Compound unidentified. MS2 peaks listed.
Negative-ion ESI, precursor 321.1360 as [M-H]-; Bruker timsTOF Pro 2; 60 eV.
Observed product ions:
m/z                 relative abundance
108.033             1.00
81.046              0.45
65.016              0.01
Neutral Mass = 322.1430
Precursor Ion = C18H17N4O2-
Fragments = 108.033 C5H4N2O-; 81.046 C4H5N2-
Formula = C18H18N4O2
Rdbe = 12
Groups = amide, benzene ring, pyridine, pyrazole
Smiles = Cc1ccc(Oc2ccc(NC(=O)c3cn[nH]c3C)cn2)cc1C
